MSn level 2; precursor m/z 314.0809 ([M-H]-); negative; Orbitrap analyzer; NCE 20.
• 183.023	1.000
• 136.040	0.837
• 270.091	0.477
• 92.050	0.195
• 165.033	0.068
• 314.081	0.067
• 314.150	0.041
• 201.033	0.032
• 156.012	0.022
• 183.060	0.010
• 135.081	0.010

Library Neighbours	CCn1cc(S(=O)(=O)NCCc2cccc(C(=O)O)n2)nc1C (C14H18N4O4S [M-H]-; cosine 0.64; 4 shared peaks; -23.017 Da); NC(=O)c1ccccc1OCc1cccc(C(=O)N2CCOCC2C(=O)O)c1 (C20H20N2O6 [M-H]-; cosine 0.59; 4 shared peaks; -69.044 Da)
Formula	C12H17N3O5S
Smiles	C1CN(S(=O)(=O)NCCc2cccc(C(=O)O)n2)CCO1
